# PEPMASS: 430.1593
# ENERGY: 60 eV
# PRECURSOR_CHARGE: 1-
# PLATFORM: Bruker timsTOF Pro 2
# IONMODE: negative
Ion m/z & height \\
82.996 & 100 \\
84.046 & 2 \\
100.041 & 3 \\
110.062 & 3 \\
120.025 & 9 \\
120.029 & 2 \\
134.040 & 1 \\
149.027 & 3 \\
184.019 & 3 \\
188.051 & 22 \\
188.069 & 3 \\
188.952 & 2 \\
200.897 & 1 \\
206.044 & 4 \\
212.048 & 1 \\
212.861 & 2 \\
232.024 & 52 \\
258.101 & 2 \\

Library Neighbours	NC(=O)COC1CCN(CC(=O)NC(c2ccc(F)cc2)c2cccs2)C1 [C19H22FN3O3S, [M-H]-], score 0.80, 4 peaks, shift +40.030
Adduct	[M-H]-
Neutral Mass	431.1679
Formula	C22H26FN3O3S
Precursor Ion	C22H25FN3O3S-
Smiles	O=C(CN1CCN(C(=O)C2CCCO2)CC1)NC(c1ccc(F)cc1)c1cccs1
